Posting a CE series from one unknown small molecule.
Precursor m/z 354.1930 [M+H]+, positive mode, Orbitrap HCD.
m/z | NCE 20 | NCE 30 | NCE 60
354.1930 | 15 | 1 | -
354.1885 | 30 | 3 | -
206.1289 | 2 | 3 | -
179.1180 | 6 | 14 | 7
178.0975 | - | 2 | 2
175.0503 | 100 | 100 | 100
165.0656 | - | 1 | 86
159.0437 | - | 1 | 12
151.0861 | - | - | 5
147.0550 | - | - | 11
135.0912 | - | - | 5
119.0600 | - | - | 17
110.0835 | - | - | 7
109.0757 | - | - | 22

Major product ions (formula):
175.0503 C9H7N2O2+, 147.0550 C8H7N2O+, 119.0600 C7H7N2+, 109.0757 C6H9N2+
Neutral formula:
C19H23N5O2
Which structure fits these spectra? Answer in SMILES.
n1cc(C2CCN(C(=O)c3ccc4[nH]c(=O)n(C)c4c3)CC2)cn1CC
